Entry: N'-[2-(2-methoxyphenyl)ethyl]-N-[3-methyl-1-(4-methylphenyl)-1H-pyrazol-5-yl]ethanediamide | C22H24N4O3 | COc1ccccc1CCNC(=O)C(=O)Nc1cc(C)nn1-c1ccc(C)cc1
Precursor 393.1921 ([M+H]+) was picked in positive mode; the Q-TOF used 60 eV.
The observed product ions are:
MAJOR: m/z 214.0981 145.0767 147.0923 173.0717 174.0670 158.0481 199.0746 130.0625
Ion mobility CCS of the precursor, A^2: 204.7
